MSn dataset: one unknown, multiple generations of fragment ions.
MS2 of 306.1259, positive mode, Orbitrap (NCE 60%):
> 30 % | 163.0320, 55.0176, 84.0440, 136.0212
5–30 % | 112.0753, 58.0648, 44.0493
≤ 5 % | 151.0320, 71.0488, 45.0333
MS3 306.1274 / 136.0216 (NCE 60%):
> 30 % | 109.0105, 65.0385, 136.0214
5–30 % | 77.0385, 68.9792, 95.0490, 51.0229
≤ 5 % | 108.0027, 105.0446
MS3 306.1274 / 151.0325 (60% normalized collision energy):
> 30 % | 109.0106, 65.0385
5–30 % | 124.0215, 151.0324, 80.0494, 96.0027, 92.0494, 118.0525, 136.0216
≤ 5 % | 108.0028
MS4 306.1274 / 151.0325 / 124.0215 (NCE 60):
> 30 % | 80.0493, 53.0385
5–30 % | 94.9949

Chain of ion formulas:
C15H20N3O2S+, minus C8H14N2O2 gives C7H6NS+
C15H20N3O2S+, minus C8H13NO2 gives C7H7N2S+, minus CHN gives C6H6NS+
{"adduct": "[M+H]+", "formula": "C15H19N3O2S", "smiles": "COCCCNC(=O)C1CN(c2nc3ccccc3s2)C1"}
